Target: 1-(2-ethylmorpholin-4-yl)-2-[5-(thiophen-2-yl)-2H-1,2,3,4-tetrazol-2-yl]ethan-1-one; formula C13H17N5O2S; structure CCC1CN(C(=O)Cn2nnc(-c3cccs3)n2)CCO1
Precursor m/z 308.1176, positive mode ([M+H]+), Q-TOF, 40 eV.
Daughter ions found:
70.029 3 C3H4NO+
72.045 3 C3H6NO+
72.081 9 C4H10N+
84.081 4 C5H10N+
86.060 8 C4H8NO+
86.097 3 C5H12N+
98.097 9 C6H12N+
99.068 11
110.097 3 C7H12N+
114.092 14 C6H12NO+
128.108 100 C7H14NO+
